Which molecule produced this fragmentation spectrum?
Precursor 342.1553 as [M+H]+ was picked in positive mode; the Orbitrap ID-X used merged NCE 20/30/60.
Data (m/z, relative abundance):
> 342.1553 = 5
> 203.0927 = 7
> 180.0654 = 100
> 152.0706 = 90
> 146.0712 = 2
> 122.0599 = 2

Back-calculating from [M+H]+, 342.1553 - 1.0073 yields a neutral mass of 341.1480 Da.
Within 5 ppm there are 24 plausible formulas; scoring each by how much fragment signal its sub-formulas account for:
C12H20ClN9O +0.3 ppm, 100%
C16H23NO7 +1.7 ppm, 95%
C17H19N5O3 -2.2 ppm, 100%
Equal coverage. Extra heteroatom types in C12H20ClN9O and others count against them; C17H19N5O3 stands (-2.2 ppm, RDBE 11).
Explained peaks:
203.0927 C10H11N4O+, loss of C7H9NO2
180.0654 C9H10NO3+, loss of C8H10N4
152.0706 C8H10NO2+, loss of C9H10N4O
Each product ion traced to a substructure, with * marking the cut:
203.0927 *CC(=O)NCCc1nnc2ccccn12
180.0654 *C(=O)Cn1cc(OC)c(=O)cc1C
152.0706 *Cn1cc(OC)c(=O)cc1C
Annotation: COc1cn(CC(=O)NCCc2nnc3ccccn23)c(C)cc1=O, C17H19N5O3
